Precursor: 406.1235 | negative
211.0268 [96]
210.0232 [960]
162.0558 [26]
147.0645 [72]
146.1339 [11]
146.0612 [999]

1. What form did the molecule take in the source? [M-H]-
2. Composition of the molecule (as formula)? C22H21N3O3S
3. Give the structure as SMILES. Cc1ccc(Nc2ccccc2NS(=O)(=O)c2ccc3c(c2)CCC(=O)N3)cc1
4. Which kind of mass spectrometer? Bruker timsTOF Pro 2
5. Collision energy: 40 eV
6. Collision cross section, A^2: 192.6
